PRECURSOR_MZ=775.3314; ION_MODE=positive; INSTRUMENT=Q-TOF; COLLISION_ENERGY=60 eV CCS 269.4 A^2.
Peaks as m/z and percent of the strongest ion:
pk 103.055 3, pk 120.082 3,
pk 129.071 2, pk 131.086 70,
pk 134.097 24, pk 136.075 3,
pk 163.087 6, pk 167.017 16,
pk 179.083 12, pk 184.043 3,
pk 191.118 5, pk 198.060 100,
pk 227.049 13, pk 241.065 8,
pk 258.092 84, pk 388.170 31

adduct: [2M+H]+
formula: C20H25N3O3S
smiles: CNS(=O)(=O)c1ccc(C(C)NC(=O)NC2(C)Cc3ccccc3C2)cc1
name: 3-(2-methyl-2,3-dihydro-1H-inden-2-yl)-1-{1-[4-(methylsulfamoyl)phenyl]ethyl}urea
